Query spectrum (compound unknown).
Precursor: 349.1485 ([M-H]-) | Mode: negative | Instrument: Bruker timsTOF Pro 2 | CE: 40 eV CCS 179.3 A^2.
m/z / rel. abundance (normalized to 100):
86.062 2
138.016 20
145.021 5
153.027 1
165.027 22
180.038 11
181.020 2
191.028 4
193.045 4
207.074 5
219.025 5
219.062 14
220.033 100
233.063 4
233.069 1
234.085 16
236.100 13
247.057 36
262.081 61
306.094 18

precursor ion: C17H19F2N4O2-
fragments: 262.081 C13H10F2N3O-, 220.033 C10H4F2N3O-, 165.027 C8H3F2N2-
neutral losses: C4H9NO (morpholine) to 262.081
formula: C17H20F2N4O2
groups: amide, benzene ring, morpholine, aryl fluoride
smiles: CC(C)C(Nc1cnc2cc(F)c(F)cc2n1)C(=O)N1CCOCC1
